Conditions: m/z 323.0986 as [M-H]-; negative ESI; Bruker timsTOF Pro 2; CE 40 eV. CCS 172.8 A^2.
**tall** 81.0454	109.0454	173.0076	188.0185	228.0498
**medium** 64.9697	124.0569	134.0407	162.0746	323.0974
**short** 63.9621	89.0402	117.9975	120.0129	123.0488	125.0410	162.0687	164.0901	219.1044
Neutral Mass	324.1056
Candidate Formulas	C14H14F6N2 (-0.7 ppm), C14H17FN4O2S (+0.8 ppm), C13H24O5S2 (-2.0 ppm), C12H16F4N4S (+8.3 ppm), C10H13FN10S (+9.1 ppm); 62 CHNOPSFCl formulas within 10 ppm
Formula	C14H17FN4O2S
Fragments	188.0185 C7H7FNO2S-, 109.0454 C7H6F-, 81.0454 C4H5N2-
Smiles	Cc1c(F)cccc1S(=O)(=O)NCc1nnc(C)n1C1CC1
Name	N-[(4-cyclopropyl-5-methyl-4H-1,2,4-triazol-3-yl)methyl]-3-fluoro-2-methylbenzene-1-sulfonamide
